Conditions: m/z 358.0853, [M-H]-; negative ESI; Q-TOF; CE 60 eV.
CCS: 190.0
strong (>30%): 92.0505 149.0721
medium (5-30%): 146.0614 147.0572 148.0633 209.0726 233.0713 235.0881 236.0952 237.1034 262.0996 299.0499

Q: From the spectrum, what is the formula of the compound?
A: C17H17N3O4S
Q: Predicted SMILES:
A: CNC(=O)c1ccc(NS(=O)(=O)c2ccc3c(c2)CCC(=O)N3)cc1
